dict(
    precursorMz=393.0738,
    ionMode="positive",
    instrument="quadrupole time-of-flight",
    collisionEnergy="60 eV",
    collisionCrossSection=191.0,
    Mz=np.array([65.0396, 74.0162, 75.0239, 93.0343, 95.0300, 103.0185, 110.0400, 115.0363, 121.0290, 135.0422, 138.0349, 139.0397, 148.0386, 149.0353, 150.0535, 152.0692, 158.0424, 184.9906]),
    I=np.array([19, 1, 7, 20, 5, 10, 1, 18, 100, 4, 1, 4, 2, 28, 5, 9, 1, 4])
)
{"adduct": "[M+H]+", "fragments": "184.9906 C7H5O4S+, 152.0692 C6H9F3N+, 150.0535 C6H7F3N+, 135.0422 C6H6F3+", "formula": "C15H15F3N2O5S", "rdbe": "8", "groups": "carboxylic acid; amide; sulfonamide; benzene ring; trifluoromethyl", "smiles": "O=C(O)c1ccc(S(=O)(=O)NCC(=O)N2CC=C(C(F)(F)F)CC2)cc1"}
